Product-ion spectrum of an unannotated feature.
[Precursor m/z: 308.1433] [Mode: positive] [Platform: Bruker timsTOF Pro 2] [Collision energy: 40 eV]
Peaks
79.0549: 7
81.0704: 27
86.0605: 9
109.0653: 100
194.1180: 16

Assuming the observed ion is [M+H]+, M is 308.1433 - 1.0073 = 307.1360 Da.
Of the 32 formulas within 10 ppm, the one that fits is C15H21N3O2S (+1.9 ppm, RDBE 7).
Observed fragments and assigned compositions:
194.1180 C11H16NO2+, loss of C4H6N2S
109.0653 C7H9O+, loss of C8H13N3OS
86.0605 C4H8NO+, loss of C11H14N2OS
81.0704 C6H9+, loss of C9H13N3O2S
79.0549 C6H7+, loss of C9H15N3O2S
Give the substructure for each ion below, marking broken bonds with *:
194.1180 *C(=O)C1CCCCC1N1CCCC1=O
109.0653 *C(=O)C1CCCCC1*
86.0605 *N1CCCC1=O
81.0704 *C1CCCCC1*
Compound: O=C(NCc1nccs1)C1CCCCC1N1CCCC1=O; Formula: C15H21N3O2S
